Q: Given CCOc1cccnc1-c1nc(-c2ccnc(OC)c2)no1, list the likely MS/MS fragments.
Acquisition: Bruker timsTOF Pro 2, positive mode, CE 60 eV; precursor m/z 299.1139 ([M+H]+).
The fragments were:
76.018/9 78.034/7 80.037/9 91.029/12 94.029/16 103.029/27 108.032/14 109.053/11 119.024/72 135.056/100 136.027/17 151.051/85
